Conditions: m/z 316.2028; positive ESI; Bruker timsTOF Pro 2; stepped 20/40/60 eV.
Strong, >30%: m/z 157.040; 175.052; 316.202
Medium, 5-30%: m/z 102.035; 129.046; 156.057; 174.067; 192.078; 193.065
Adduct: [M+H]+
Formula: C18H25N3O2
Groups: amide; alcohol; benzene ring; imidazole
Smiles: c1ccc(C(=O)NC(C)CC2CCCCC2)c2nc(CO)[nH]c12
